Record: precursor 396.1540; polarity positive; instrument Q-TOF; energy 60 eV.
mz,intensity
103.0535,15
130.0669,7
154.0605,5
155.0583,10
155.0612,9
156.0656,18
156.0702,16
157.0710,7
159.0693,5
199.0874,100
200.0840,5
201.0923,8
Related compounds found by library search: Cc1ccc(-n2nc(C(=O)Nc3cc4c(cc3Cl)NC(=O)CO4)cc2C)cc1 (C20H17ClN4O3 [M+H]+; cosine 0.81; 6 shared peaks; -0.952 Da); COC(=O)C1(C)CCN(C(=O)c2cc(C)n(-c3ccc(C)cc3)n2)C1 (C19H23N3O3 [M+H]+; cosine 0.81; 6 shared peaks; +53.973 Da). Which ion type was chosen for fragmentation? [M+Na]+. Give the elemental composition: C20H19N7O. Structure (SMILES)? C(=O)(NC(c1ccccc1)c1nnn[nH]1)c1cc(C)n(-c2ccc(C)cc2)n1.
